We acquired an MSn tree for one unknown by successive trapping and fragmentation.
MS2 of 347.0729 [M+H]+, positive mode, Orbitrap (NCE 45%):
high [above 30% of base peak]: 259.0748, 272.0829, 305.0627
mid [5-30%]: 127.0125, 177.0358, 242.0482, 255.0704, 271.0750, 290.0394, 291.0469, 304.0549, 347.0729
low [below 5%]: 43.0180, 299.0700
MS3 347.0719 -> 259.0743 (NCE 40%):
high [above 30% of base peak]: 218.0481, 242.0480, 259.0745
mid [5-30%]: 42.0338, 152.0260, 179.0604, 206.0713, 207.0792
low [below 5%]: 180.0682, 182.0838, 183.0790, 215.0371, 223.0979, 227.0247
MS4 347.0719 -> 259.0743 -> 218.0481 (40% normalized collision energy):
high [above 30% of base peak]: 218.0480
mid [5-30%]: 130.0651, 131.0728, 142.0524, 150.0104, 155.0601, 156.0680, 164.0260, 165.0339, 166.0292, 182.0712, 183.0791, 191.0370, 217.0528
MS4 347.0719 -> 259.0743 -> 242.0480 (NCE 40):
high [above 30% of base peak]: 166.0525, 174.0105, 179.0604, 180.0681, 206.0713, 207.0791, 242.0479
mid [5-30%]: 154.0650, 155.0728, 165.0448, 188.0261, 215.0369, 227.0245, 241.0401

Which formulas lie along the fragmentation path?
C16H16ClN4OS+ -(C3H4OS)-> C13H12ClN4+ -(C2H3N)-> C11H9ClN3+
C16H16ClN4OS+ -(C3H4OS)-> C13H12ClN4+ -(H3N)-> C13H9ClN3+
Q: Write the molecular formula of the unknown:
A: C16H15ClN4OS
Q: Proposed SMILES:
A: c1ccc(Cl)c(-n2nc3c(SCC(C)=O)nnc(C)c3c2C)c1
